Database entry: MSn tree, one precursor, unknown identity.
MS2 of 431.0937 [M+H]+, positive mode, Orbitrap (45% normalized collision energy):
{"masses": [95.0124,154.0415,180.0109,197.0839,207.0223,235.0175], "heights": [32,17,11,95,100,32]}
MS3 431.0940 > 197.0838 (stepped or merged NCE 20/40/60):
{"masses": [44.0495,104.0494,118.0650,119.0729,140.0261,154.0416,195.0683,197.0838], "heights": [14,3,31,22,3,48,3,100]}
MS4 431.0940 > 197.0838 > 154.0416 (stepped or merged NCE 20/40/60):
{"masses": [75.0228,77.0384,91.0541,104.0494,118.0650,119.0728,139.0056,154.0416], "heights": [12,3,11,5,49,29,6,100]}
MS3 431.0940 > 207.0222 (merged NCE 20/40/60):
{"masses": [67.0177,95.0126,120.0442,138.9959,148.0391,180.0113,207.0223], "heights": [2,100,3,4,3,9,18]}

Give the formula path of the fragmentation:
C20H20ClN4O3S+ -(C10H6N2O3S)-> C10H14ClN2+ -(C2H5N)-> C8H9ClN+
C20H20ClN4O3S+ -(C11H13ClN2O)-> C9H7N2O2S+
Question: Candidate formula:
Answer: C20H19ClN4O3S
Question: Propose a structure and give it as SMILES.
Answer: O=C(Nc1nc(CC(=O)N2CCN(c3cccc(Cl)c3)CC2)cs1)c1ccco1
